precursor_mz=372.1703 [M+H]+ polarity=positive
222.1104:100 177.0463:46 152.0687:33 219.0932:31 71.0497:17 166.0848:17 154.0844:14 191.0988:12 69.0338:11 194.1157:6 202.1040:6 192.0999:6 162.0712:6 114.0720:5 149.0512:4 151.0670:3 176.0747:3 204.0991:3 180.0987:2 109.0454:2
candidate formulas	C10H23ClF5N7 (+1.8 ppm), C18H21F4N3O (+2.6 ppm), C16H18FN9O (+3.2 ppm), C22H26ClNO2 (-5.9 ppm); 67 CHNOPSFCl formulas within 10 ppm
formula	C18H21F4N3O
precursor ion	C18H22F4N3O+
fragments	219.0932 C12H12FN2O+, 194.1157 C9H15F3N+, 192.0999 C9H13F3N+, 177.0463 C9H6FN2O+, 166.0848 C7H11F3N+, 154.0844 C6H11F3N+, 152.0687 C6H9F3N+, 114.0720 C6H9FN+
smiles	Cc1ccc(-c2noc(CCCN3CCC(C(F)(F)F)CC3)n2)cc1F
instrument	Bruker timsTOF Pro 2
collision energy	40 eV
ccs	178.2
